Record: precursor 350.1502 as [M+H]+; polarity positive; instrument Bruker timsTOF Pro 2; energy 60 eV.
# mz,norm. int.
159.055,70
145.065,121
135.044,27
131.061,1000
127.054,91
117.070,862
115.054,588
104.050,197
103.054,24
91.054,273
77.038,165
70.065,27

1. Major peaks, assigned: 131.061 C8H7N2+, 117.070 C9H9+, 115.054 C9H7+, 104.050 C7H6N+, 91.054 C7H7+
2. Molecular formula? C20H19N3O3
3. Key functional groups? amide, benzene ring, pyrrolidine, pyrazole
4. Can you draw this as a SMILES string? O=C(Cc1n[nH]c2ccccc12)N1CCCC1c1ccc2c(c1)OCO2
5. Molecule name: 1-[2-(1,3-dioxaindan-5-yl)pyrrolidin-1-yl]-2-(1H-indazol-3-yl)ethan-1-one
